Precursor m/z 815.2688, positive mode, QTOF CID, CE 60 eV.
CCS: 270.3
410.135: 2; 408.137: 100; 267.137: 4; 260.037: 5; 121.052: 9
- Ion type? [2M+H]+
- exact_mass_neutral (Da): 407.1304
- Which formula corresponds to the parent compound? C22H21N3O3S
- Canonical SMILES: O=C(c1cccc(NS(=O)(=O)c2ccccc2)c1)N1CCCC1c1cccnc1
- State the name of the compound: N-{3-[2-(pyridin-3-yl)pyrrolidine-1-carbonyl]phenyl}benzenesulfonamide
